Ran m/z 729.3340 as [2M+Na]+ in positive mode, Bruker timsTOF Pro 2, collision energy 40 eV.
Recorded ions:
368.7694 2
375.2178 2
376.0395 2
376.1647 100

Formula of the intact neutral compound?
C20H23N3O3
